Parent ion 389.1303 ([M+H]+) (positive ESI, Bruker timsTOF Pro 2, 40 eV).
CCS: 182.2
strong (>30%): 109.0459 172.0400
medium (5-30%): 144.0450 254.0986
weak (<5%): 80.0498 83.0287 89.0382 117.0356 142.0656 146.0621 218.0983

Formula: C23H17FN2O3
Diagnostic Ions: 109.0459 = fluorobenzyl
Smiles: c1ccc2c(C(=O)Nc3cccc(OCc4cccc(F)c4)c3)c[nH]c(=O)c2c1
